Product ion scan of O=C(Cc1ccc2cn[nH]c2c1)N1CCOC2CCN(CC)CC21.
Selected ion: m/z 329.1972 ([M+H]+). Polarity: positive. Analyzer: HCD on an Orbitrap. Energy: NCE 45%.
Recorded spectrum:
strong (>30%): 110.096 [C7H12N+] 131.060 [C8H7N2+] 171.149 [C9H19N2O+] 202.098 [C11H12N3O+]
medium (5-30%): 58.065 [C3H8N+] 98.096 [C6H12N+] 100.076 [C5H10NO+] 114.091 [C6H12NO+]
